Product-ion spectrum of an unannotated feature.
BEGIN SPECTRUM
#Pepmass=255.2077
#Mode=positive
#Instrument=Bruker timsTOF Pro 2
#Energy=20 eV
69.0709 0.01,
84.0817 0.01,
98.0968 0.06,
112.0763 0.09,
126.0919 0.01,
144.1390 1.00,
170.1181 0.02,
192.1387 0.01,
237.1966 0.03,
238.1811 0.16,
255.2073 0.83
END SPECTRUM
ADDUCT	[M+H]+
FORMULA	C14H26N2O2
SMILES	C1(N)CCCC1C(=O)N1CCCC(COCC)C1
